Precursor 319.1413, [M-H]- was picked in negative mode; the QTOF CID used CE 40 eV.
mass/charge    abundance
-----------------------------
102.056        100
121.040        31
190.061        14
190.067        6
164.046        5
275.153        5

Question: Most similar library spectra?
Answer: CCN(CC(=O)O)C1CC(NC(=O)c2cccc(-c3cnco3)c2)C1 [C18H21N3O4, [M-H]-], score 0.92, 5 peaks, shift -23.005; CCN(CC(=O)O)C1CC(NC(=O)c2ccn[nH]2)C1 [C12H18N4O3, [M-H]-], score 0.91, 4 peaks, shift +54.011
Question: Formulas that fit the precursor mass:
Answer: C15H20N4O4 (+0.4 ppm), C10H23F3N4O2S (-2.5 ppm), C15H23ClF2N2O (+5.9 ppm), C14H23F2N2O2P (+6.4 ppm), C15H21ClN6 (-9.5 ppm); 30 CHNOPSFCl formulas within 10 ppm
Question: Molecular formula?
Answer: C15H20N4O4
Question: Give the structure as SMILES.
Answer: NC(=O)c1ccc(C(=O)NC2CC(N(CC)CC(=O)O)C2)cn1
Question: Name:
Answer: 2-{[3-(6-carbamoylpyridine-3-amido)cyclobutyl](ethyl)amino}acetic acid
